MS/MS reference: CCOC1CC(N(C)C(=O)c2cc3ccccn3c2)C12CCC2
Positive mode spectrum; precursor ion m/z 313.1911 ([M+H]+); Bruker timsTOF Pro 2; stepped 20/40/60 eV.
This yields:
mz,Abundance,ion
77.0392,0.028,C6H5+
89.0392,0.074,C7H5+
91.0549,0.021,C7H7+
116.0500,0.343,C8H6N+
144.0451,1.000,C9H6NO+
313.1917,0.068,C19H25N2O2+
